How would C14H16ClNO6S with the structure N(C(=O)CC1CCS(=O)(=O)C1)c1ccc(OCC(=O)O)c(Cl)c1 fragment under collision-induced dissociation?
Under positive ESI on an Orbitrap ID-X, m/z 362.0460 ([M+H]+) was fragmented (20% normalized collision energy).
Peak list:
High (over 30%) at m/z 161.0266.
Mid (5 to 30%) at m/z 133.0317,156.0209,179.0373,202.0264.
